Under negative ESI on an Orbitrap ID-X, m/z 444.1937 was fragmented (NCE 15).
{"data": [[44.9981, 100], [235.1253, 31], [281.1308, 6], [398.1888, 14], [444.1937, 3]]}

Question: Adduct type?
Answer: [M+HCOO]-
Question: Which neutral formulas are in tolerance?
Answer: C22H26FN3O3 (-0.8 ppm), C16H34ClN3O4S (-0.9 ppm), C17H30ClN7S (-4.2 ppm); 40 CHNOPSFCl formulas within 5 ppm
Question: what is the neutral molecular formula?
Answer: C22H26FN3O3
Question: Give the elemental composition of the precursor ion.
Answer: C23H27FN3O5-
Question: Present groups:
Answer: amide, methoxy, urea, benzene ring, piperidine, aryl fluoride
Question: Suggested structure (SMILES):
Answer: COc1cccc(CNC(=O)N2CCC(C(=O)NCc3ccc(F)cc3)CC2)c1
